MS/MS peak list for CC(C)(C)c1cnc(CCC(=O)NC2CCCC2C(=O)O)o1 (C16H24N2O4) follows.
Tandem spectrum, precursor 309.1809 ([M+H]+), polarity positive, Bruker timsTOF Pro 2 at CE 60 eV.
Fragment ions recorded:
large: [79.054 [C6H7+], 81.070 [C6H9+], 98.097 [C6H12N+]]
medium: [67.055 [C5H7+], 72.044 [C3H6NO+], 77.039 [C6H5+], 91.054, 94.066 [C6H8N+], 95.049 [C6H7O+], 96.081 [C6H10N+], 100.039 [C4H6NO2+], 106.066 [C7H8N+], 120.081 [C8H10N+], 134.097 [C9H12N+]]
small: [93.071, 124.077 [C7H10NO+]]
CCS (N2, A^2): 181.7
